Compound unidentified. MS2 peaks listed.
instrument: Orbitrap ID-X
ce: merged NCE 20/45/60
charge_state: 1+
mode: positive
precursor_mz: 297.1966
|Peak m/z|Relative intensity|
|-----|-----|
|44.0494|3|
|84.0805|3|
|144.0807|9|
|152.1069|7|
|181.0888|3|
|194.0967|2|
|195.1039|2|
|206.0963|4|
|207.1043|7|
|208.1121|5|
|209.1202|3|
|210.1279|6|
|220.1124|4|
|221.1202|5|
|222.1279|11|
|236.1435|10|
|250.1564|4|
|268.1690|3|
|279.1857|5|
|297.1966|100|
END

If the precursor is [M+H]+, then M = 297.1966 - 1.0073 = 296.1893 Da.
Filtering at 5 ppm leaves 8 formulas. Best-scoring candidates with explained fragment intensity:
C19H24N2O +1.6 ppm, 87%
C9H22F2N8O +2.9 ppm, 75%
C11H28N4O3S +3.8 ppm, 79%
C9H25FN8S -4.6 ppm, 16%
The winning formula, C19H24N2O, shows a +1.6 ppm deviation and RDBE 9.
Fragment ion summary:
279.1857 C19H23N2+, loss of water (H2O)
236.1435 C17H18N+, loss of C2H7NO
222.1279 C16H16N+, loss of C3H9NO
210.1279 C15H16N+, loss of C4H9NO
207.1043 C15H13N+, loss of C4H12NO
152.1069 C9H14NO+, loss of C10H11N
144.0807 C10H10N+, loss of C9H15NO
The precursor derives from 14-Isoeburnamine (C19H24N2O), SMILES CCC12CCCN3CCc4c(n(c5ccccc45)C(O)C1)C32.
Natural-product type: Alkaloids / Tryptophan alkaloids
Isolated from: Kopsia arborea, Kopsia officinalis, Leuconotis griffithii and 19 more
